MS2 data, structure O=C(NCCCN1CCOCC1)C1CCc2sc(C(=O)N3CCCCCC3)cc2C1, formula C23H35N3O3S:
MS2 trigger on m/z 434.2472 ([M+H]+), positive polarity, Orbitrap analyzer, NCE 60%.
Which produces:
55.0541 301
70.0649 54
83.0853 255
98.0962 328
100.0756 89
112.0755 362
126.0911 774
128.1068 121
137.0418 500
165.0367 83
190.0321 141
193.0317 54
220.0794 123
248.0741 372
250.0898 414
262.1262 999
289.1373 293
290.1212 102
319.1480 37
347.1787 740
